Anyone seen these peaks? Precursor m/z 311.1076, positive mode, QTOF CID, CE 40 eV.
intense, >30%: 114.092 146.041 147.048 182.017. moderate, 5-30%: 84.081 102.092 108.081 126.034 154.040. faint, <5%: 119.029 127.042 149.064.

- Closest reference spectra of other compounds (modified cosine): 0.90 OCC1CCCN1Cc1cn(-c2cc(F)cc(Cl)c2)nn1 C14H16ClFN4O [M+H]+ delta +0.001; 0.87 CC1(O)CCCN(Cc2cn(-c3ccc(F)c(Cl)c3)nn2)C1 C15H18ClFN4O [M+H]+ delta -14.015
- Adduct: [M+H]+
- Write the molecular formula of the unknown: C14H16ClFN4O
- Label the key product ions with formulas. 154.040 C9H4N3+, 114.092 C6H12NO+, 84.081 C5H10N+
- Connectivity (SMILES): OCC1CCCN1Cc1cn(-c2ccc(F)c(Cl)c2)nn1
